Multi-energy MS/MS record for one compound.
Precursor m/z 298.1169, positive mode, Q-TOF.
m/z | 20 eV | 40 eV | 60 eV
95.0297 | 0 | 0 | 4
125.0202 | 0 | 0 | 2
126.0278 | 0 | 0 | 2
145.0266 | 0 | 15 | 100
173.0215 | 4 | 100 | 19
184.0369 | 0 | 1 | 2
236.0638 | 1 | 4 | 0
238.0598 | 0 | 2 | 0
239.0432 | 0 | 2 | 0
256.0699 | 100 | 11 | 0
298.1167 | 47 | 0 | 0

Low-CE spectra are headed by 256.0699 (C11H9F3N3O+); high-CE spectra are headed by 145.0266 (C7H4F3+).
Adduct: [M+H]+
Fragments: 256.0699 C11H9F3N3O+; 173.0215 C8H4F3O+; 145.0266 C7H4F3+
Formula: C14H14F3N3O
Smiles: CC(C)n1cc(NC(=O)c2cccc(C(F)(F)F)c2)cn1
